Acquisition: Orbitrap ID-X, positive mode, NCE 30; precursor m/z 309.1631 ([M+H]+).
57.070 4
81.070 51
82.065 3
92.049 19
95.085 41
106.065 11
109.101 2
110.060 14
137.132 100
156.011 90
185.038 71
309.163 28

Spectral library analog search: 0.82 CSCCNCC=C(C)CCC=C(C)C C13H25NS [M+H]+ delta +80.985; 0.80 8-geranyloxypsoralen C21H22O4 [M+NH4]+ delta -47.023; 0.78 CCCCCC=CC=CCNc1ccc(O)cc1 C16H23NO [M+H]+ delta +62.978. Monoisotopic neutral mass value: 308.1558. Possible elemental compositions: C16H24N2O2S (-0.1 ppm), C13H22F2N2O4 (+3.4 ppm), C9H21FN8OS (+4.9 ppm); 13 CHNOPSFCl formulas within 5 ppm. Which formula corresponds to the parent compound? C16H24N2O2S. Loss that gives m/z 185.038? C9H16. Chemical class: Benzenoids > Benzene and substituted derivatives > Benzenesulfonamides. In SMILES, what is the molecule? CC1(C)CC2CC(C)(CN2S(=O)(=O)c2cccc(N)c2)C1.
